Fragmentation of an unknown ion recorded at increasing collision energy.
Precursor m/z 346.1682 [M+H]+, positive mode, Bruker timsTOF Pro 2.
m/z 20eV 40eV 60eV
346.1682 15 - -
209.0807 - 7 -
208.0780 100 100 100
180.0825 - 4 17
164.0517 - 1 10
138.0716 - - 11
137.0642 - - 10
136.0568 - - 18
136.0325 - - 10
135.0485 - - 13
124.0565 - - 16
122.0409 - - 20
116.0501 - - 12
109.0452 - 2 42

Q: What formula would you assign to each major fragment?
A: 208.0780 C11H11FNO2+, 180.0825 C10H11FNO+, 164.0517 C9H7FNO+, 138.0716 C8H9FN+, 136.0568 C8H7FN+, 135.0485 C8H6FN+, 124.0565 C7H7FN+, 122.0409 C7H5FN+
Q: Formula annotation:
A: C17H20FN5O2
Q: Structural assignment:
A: O=C(NCc1nc(C2CC2)n[nH]1)c1ccc(N2CCOCC2)c(F)c1
